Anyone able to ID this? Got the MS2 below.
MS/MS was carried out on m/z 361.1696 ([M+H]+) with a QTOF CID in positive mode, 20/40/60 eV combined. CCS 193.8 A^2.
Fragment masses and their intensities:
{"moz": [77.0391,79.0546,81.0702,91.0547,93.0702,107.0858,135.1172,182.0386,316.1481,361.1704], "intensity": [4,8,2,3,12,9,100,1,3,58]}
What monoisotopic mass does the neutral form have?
360.1620
Any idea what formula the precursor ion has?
C18H25N4O2S+
Can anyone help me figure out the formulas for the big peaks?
135.1172 C10H15+, 107.0858 C8H11+, 93.0702 C7H9+
Peak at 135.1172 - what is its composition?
C10H15+
If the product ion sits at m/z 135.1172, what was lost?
C8H10N4O2S
Chemical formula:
C18H24N4O2S
In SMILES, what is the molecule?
n1c(CC(=O)NC23CC4CC(CC(C4)C2)C3)csc1N1CCNC1=O
